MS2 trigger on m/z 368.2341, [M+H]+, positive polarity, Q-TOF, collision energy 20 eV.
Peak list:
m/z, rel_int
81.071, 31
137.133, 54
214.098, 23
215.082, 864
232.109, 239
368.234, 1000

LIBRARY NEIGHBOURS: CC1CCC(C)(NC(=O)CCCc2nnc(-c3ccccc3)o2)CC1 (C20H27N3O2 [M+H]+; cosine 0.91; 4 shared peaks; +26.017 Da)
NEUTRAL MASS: 367.2260
CANDIDATE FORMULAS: C13H31FN7O2P (+2.0 ppm), C22H29N3O2 (+2.3 ppm), C21H34ClNO2 (-2.7 ppm), C15H34N3O5P (+8.8 ppm); 32 CHNOPSFCl formulas within 10 ppm
FORMULA: C22H29N3O2
FRAGMENTS: 232.109 C12H14N3O2+, 215.082 C12H11N2O2+, 137.133 C10H17+, 81.071 C6H9+
SMILES: CC1(C)C2CCC1(C)C(NC(=O)CCCc1nnc(-c3ccccc3)o1)C2
